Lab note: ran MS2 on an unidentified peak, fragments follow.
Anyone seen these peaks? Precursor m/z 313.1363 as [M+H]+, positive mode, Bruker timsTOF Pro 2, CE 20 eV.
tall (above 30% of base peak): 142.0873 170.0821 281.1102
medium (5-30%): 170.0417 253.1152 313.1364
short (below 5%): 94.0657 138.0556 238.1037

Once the [M+H]+ adduct is accounted for, M = 313.1363 - 1.0073 = 312.1290 Da.
Mass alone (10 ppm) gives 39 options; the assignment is C15H18F2N2O3, error +1.5 ppm, RDBE 7.
How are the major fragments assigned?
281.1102 C14H15F2N2O2+, loss of methanol (CH4O)
253.1152 C13H15F2N2O+, loss of C2H4O2
170.0821 C8H12NO3+, loss of C7H7F2N
170.0417 C8H6F2NO+, loss of C7H13NO2
142.0873 C7H12NO2+, loss of C8H7F2NO
Structural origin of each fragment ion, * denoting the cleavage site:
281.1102 *C(=O)N1CCCC(C(=O)N(C)c2cc(F)ccc2F)C1
253.1152 *N1CCCC(C(=O)N(C)c2cc(F)ccc2F)C1
170.0821 *C(=O)C1CCCN(C(=O)OC)C1
170.0417 *C(=O)N(C)c1cc(F)ccc1F
The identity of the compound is COC(=O)N1CCCC(C(=O)N(C)c2cc(F)ccc2F)C1, formula C15H18F2N2O3.
